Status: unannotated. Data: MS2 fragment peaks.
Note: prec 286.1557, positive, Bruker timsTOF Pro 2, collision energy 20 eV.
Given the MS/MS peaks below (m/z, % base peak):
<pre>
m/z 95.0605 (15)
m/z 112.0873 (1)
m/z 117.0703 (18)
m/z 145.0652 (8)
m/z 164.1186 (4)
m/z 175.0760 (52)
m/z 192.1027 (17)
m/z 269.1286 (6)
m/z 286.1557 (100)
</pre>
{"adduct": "[M+H]+", "neutral_mass": "285.1477", "precursor_ion": "C16H20N3O2+", "formula": "C16H19N3O2", "smiles": "c1(C2CCCN2Cc2n[nH]cc2C)ccc2c(c1)OCO2", "name": "3-{[2-(1,3-dioxaindan-5-yl)pyrrolidin-1-yl]methyl}-4-methyl-1H-pyrazole"}
